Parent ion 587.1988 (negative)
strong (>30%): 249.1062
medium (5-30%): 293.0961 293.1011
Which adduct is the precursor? [2M-H]-
Mass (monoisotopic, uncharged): 294.1038
Formula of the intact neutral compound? C14H18N2O3S
Groups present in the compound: carboxylic acid, amide, thiazole
Translate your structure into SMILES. OC(=O)c1cnc(C(C)NC(=O)CC2=CCCCC2)s1
Instrument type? Bruker timsTOF Pro 2
Which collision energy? 20/40/60 eV combined
CCS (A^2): 241.2
